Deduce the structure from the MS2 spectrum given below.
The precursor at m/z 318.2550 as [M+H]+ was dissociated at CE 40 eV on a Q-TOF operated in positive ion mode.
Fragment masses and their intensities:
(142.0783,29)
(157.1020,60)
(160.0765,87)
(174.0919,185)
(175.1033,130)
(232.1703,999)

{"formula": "C19H31N3O", "smiles": "CN(CCN1CCNCC1)C(=O)c1ccccc1CC(C)(C)C"}
